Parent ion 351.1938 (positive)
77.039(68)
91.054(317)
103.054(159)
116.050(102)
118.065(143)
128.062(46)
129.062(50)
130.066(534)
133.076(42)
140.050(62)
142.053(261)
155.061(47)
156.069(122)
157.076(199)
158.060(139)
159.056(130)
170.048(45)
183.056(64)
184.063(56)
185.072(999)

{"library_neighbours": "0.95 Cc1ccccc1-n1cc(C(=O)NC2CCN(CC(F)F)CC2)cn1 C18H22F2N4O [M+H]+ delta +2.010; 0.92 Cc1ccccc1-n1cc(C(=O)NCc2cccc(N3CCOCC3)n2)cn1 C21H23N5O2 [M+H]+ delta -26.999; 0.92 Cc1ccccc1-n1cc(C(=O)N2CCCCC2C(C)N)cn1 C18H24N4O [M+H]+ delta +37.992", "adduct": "[M+H]+", "formula": "C19H22N6O", "diagnostic_ions": "77.039 = phenyl", "smiles": "n1(-c2ccccc2C)cc(C(=O)N2CCn3c(nnc3C(C)C)C2)cn1", "instrument": "Bruker timsTOF Pro 2", "collision_energy": "60 eV", "ccs": "194.1"}
